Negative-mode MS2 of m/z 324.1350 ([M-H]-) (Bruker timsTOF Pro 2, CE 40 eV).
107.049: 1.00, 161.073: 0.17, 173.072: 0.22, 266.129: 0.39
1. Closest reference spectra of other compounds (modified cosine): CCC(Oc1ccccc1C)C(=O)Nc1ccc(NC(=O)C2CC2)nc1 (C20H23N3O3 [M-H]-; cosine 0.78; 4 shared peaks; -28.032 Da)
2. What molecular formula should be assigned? C18H19N3O3
3. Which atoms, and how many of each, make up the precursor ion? C18H18N3O3-
4. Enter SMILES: c1(OCC(=O)Nc2ccc(NC(=O)C3CC3)nc2)ccc(C)cc1
